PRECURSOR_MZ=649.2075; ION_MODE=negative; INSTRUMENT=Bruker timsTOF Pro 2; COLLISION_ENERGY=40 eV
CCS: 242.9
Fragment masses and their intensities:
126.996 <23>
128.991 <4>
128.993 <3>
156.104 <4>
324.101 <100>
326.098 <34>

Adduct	[2M-H]-
Formula	C16H20ClNO4
Smiles	O=C(O)CCC1CCCN(C(=O)COc2ccccc2Cl)C1
